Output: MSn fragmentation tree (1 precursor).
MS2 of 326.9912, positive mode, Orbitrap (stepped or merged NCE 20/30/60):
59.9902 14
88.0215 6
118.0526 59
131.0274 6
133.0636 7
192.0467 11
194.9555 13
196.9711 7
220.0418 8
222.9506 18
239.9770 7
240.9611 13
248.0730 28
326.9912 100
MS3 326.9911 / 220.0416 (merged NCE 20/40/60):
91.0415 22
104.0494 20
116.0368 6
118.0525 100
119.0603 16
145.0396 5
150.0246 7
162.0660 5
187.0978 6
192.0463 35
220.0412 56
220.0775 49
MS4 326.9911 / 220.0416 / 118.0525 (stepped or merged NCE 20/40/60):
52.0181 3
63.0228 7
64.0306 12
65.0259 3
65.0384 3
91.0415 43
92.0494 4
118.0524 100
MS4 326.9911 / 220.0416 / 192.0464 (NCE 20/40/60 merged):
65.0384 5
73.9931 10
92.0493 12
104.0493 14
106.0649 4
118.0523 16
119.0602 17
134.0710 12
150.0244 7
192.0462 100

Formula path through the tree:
C11H12BrN4OS+, minus C2H4Br gives C9H8N4OS+, minus CO gives C8H8N4S+
Adduct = [M+H]+
Formula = C11H11BrN4OS
Class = Aryl thioethers
Smiles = CCSc1nc(=O)c(-c2cc(Br)ccc2N)n[nH]1
